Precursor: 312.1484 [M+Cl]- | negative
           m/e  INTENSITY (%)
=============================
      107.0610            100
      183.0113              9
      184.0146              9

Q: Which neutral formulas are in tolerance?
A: C15H23N3O2 (-0.1 ppm), C8H23N9S (-2.6 ppm), C10H24ClN7 (+3.0 ppm), C12H24FN3O3 (-4.2 ppm)
Q: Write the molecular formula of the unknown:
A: C15H23N3O2
Q: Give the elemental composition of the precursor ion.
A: C15H23ClN3O2-
Q: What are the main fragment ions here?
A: 107.0610 C6H7N2-
Q: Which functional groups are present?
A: urea; pyridine
Q: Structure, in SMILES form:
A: Cc1cc(NC(=O)NC2CC(C)(C)OC2(C)C)ccn1
Q: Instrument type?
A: Orbitrap ID-X
Q: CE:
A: NCE 60%
